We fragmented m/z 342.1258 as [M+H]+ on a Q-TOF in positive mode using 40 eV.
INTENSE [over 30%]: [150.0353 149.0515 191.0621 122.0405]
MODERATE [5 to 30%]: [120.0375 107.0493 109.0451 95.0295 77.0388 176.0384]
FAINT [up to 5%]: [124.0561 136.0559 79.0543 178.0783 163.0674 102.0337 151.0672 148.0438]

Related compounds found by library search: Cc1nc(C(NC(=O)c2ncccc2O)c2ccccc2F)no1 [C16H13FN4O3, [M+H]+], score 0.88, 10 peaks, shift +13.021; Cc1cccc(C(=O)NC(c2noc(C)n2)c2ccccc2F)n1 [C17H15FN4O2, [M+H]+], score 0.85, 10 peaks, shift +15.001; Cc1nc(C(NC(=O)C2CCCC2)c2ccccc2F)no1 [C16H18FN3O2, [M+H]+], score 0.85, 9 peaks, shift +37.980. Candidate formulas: C18H16FN3O3 (+2.8 ppm), C15H21Cl2N5 (+3.3 ppm), C18H19N3O2S (-3.7 ppm), C11H21FN3O6P (+9.7 ppm), C16H15F4N3O (+10.0 ppm); 65 CHNOPSFCl formulas within 10 ppm. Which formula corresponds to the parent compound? C18H16FN3O3. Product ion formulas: 191.0621 C10H8FN2O+; 150.0353 C8H5FNO+; 149.0515 C8H6FN2+; 122.0405 C7H5FN+; 109.0451 C7H6F+; 107.0493 C7H7O+; 95.0295 C6H4F+; 77.0388 C6H5+. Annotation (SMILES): Cc1nc(C(NC(=O)COc2ccccc2)c2ccccc2F)no1.
